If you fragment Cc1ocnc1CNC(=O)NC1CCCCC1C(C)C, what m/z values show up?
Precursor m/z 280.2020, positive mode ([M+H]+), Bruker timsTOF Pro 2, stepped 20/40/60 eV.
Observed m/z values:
69.0338[11] C4H5O+, 69.0690[2] C5H9+, 96.0448[100] C5H6NO+, 113.0716[39] C5H9N2O+
Collision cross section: 169.8
